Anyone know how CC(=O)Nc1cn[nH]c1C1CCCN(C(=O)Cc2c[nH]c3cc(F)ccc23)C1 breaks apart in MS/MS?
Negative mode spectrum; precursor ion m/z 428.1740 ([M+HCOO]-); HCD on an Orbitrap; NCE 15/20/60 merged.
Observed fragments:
382.1684: I = 99 "C20H21FN5O2-"
207.1255: I = 100 "C10H15N4O-"
174.0356: I = 17 "C10H5FNO-"
165.1150: I = 8 "C8H13N4-"
164.0521: I = 39
150.0674: I = 4 "C7H8N3O-"
146.0415: I = 4 "C9H5FN-"
138.0676: I = 15 "C6H8N3O-"
